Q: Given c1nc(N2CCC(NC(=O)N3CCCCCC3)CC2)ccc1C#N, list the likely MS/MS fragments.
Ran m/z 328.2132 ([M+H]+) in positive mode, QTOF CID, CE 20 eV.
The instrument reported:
83.086   2 (C6H11+)
98.097   3 (C6H12N+)
100.113   33 (C6H14N+)
126.092   68 (C7H12NO+)
132.057   2 (C7H6N3+)
186.103   7 (C11H12N3+)
229.109   100 (C12H13N4O+)
328.214   37 (C18H26N5O+)
Collision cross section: 185.2
